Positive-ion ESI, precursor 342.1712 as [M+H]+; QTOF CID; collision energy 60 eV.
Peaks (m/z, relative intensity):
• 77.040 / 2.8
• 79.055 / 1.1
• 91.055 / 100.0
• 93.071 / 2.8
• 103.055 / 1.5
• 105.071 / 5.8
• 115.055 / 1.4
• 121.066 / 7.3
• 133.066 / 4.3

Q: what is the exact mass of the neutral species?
341.1627
Major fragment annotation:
133.066 C9H9O+, 121.066 C8H9O+, 105.071 C8H9+, 91.055 C7H7+
Precursor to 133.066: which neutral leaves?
C11H15NO3
Formula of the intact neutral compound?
C20H23NO4
What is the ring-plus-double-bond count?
10
functional_groups:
amide; alcohol; methoxy; benzene ring
Structure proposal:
COc1ccccc1CN(CCO)C(=O)C1OCCc2ccccc21
